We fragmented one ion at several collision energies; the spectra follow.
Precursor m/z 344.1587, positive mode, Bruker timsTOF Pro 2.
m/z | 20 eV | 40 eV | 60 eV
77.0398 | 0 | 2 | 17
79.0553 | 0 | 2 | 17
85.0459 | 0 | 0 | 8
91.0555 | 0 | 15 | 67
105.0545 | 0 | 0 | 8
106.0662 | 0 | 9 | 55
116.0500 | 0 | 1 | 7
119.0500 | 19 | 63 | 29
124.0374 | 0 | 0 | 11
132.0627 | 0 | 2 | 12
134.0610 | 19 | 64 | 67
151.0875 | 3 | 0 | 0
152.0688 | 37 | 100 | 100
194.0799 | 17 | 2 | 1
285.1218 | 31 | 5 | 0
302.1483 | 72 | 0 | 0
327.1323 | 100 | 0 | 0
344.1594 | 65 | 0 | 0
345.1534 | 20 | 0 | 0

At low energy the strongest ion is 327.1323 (C16H18F3N2O2+), but at high energy 152.0688 (C6H9F3N+) outgrows it.
Ionized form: [M+H]+. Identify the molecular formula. C16H20F3N3O2. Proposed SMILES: CC(=O)N1CC(NCc2cccc(C(N)=O)c2)CCC1C(F)(F)F.
